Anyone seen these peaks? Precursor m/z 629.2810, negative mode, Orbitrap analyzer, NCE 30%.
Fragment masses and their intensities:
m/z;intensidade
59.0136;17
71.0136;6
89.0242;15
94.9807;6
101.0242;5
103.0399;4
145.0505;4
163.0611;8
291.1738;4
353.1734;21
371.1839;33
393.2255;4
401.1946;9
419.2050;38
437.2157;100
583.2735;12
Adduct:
[M+HCOO]-
Possible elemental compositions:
C29H44O12 (-0.8 ppm), C20H46FN4O12P (-1.0 ppm), C27H50Cl2N2O5S (+1.8 ppm), C29H41ClN8OS (+2.6 ppm); 223 CHNOPSFCl formulas within 5 ppm
Deduce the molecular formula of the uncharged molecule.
C29H44O12
Which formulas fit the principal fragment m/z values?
437.2157 C23H33O8-; 419.2050 C23H31O7-; 371.1839 C22H27O5-; 89.0242 C3H5O3-; 59.0136 C2H3O2-
Unsaturation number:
8
NPClassifier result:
Terpenoids > Steroids
Functional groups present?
lactone; alcohol; glycoside; steroid-type tetracycle
Output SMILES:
CC1OC(OC2CC(O)C3(CO)C4C(O)CC5(C)C(C6=CC(=O)OC6)CCC5(O)C4CCC3(O)C2)C(O)C(O)C1O
Identify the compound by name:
ouabain
